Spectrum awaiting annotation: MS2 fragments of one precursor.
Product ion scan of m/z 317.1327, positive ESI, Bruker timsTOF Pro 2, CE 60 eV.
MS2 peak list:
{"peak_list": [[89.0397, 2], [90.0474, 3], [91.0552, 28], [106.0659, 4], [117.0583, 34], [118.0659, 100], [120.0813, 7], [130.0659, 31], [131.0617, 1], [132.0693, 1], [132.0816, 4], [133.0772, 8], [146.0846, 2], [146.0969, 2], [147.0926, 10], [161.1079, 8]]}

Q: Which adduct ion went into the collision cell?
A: [M+H]+
Q: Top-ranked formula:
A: C17H20N2O2S
Q: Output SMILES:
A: c1ccc(C)cc1S(=O)(=O)N1CCN(C)Cc2ccccc21
